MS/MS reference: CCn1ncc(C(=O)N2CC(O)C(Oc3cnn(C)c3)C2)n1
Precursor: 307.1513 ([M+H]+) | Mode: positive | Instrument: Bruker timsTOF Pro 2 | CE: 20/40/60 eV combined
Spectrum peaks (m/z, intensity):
{"mz": [307.1516, 209.1040, 193.1092, 124.0511, 99.0557, 96.0193], "relInt": [999, 27, 175, 849, 41, 337], "annotation": ["C13H19N6O3+", "C9H13N4O2+", "C9H13N4O+", "C5H6N3O+", "C4H7N2O+", "C3H2N3O+"]}
CCS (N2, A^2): 174.0
